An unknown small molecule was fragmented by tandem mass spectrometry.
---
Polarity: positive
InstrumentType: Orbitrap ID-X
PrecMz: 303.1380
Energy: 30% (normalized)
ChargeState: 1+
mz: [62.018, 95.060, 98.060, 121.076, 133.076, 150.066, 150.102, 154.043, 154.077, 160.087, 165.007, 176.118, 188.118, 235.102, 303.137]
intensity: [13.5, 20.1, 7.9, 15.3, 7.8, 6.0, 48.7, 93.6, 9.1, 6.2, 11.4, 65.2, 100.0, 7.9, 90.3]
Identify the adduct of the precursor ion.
[M+H]+
Which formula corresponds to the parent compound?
C14H18N6S
Candidate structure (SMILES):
Cc1ccnc(N2CCN(c3nnc(C4CC4)s3)CC2)n1
